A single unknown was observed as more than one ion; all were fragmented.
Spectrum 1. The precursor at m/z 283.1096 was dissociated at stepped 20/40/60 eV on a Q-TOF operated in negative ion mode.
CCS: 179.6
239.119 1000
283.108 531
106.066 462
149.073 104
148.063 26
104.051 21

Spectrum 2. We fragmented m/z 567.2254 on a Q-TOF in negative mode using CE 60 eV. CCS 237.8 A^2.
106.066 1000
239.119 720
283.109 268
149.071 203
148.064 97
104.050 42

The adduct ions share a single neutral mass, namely 284.1169 from 283.1096 as [M-H]-; 284.1163 from 567.2254 as [2M-H]-.
formula: C16H16N2O3
fragments: from the [2M-H]- precursor, 283.109 C16H15N2O3-, 239.119 C15H15N2O-, 149.071 C8H9N2O-, 106.066 C7H8N-, 104.050 C7H6N-
smiles: Cc1ccc(C(=O)NCc2cccc(C(=O)O)c2)c(C)n1
